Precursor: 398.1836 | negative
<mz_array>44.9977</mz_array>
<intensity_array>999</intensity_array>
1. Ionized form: [M+HCOO]-
2. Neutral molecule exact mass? 353.1852
3. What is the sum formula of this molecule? C19H23N5O2
4. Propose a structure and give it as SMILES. Cc1cc(C(=O)N2CCCC(n3ccnc3)C2)c2c(C(C)C)noc2n1
5. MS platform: Orbitrap ID-X
6. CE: NCE 15/20/60 merged
